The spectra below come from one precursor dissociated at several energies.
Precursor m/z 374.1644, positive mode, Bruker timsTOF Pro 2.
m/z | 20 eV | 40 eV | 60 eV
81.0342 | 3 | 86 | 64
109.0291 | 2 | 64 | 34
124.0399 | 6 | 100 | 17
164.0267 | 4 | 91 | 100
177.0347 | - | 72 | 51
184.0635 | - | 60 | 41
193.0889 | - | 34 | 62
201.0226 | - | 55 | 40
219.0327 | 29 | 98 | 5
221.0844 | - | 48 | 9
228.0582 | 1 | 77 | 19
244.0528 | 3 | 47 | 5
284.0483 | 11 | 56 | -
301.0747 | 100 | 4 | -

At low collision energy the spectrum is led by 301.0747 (C16H14ClN2O2+); at high energy, 164.0267 (C9H7ClN+) takes over.
adduct	[M+H]+
fragments	301.0747 C16H14ClN2O2+; 284.0483 C16H11ClNO2+; 219.0327 C11H8ClN2O+; 201.0226 C11H6ClN2+; 164.0267 C9H7ClN+; 124.0399 C6H6NO2+; 109.0291 C6H5O2+; 81.0342 C5H5O+
formula	C20H24ClN3O2
smiles	CCN(CC)Cc1ccc(C(=O)NCCc2c[nH]c3c(Cl)cccc23)o1
